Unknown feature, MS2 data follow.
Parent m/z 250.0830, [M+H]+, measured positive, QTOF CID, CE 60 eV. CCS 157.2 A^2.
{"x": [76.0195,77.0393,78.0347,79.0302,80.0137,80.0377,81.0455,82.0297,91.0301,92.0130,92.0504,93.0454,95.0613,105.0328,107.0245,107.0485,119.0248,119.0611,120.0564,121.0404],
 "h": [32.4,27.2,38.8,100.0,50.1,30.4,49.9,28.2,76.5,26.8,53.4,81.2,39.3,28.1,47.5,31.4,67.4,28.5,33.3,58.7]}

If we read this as [M+H]+, the neutral should be 250.0830 - 1.0073 = 249.0757 Da.
Even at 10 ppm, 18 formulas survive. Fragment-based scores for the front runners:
C12H7N7 -2.3 ppm, 97%
C11H11N3O4 +3.1 ppm, 100%
C9H8FN7O -6.9 ppm, 100%
Fragment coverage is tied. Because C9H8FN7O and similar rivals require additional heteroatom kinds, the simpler C11H11N3O4 is chosen (+3.1 ppm; RDBE 8).
Major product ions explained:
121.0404 C6H5N2O+, loss of C5H7NO3
120.0564 C6H6N3+, loss of C5H6O4
119.0248 C6H3N2O+, loss of C5H9NO3
93.0454 C5H5N2+, loss of C6H7NO4
91.0301 C5H3N2+, loss of C6H9NO4
82.0297 C4H4NO+, loss of C7H8N2O3
80.0137 C4H2NO+, loss of C7H10N2O3
Substructures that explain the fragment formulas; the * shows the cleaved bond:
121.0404 *c1cnc2onc(*)c2c1
119.0248 *c1cnc2onc(*)c2c1
Output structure Cc1noc2ncc(NC(=O)C(C)C(=O)O)cc12, formula C11H11N3O4.
